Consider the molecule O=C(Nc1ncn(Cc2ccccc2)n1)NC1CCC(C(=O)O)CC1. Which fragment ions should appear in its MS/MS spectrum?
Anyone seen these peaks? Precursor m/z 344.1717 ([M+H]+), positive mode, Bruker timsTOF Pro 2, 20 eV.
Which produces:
344.172 = 100% "C17H22N5O3+" / 218.104 = 56% "C10H12N5O+" / 175.099 = 25% "C9H11N4+" / 91.055 = 15% "C7H7+" / 201.078 = 7% "C10H9N4O+"
